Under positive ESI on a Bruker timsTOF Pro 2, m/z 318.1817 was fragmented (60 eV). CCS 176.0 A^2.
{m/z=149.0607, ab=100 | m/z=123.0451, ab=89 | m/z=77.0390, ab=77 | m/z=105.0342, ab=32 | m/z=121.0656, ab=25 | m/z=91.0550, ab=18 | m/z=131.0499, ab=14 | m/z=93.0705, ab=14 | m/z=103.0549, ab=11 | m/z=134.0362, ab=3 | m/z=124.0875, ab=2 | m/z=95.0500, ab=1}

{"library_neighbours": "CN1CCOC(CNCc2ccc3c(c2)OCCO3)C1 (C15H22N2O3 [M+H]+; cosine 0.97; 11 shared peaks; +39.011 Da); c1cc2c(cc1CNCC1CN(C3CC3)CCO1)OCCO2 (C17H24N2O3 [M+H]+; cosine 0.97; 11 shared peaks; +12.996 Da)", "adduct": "[M+H]+", "candidate_formulas": "C17H23N3O3 (+1.5 ppm), C14H27ClF3NO (+3.5 ppm), C17H26ClF2N (+7.1 ppm); 23 CHNOPSFCl formulas within 10 ppm", "formula": "C17H23N3O3", "rdbe": "8", "smiles": "COCCn1nc(C)c(NCc2ccc3c(c2)OCCO3)c1C"}
